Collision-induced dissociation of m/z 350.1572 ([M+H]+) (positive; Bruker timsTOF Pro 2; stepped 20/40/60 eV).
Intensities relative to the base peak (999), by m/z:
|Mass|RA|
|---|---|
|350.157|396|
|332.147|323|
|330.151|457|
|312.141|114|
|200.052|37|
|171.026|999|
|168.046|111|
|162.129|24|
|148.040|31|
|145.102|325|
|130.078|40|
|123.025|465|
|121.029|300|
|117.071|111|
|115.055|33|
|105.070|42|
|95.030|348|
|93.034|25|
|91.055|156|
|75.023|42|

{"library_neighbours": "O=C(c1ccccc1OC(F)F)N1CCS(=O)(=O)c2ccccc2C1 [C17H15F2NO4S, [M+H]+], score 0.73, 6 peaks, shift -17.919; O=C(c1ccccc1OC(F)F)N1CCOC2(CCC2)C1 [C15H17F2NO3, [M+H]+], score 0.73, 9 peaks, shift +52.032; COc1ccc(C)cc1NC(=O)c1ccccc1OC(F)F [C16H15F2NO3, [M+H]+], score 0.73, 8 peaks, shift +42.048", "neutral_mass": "349.1489", "formula": "C19H21F2NO3", "smiles": "CC(CO)(CNC(=O)c1ccccc1OC(F)F)Cc1ccccc1"}
